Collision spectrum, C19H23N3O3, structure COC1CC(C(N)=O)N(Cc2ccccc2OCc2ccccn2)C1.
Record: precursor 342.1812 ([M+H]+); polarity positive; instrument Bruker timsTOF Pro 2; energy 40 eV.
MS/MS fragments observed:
m/z 92.0501 intensity 37; m/z 130.0660 intensity 4; m/z 154.0656 intensity 3; m/z 155.0731 intensity 3; m/z 156.0811 intensity 5; m/z 167.0741 intensity 3; m/z 168.0816 intensity 7; m/z 170.0972 intensity 28; m/z 180.0814 intensity 4; m/z 181.0882 intensity 4; m/z 183.0687 intensity 13; m/z 196.0763 intensity 9; m/z 198.0920 intensity 100
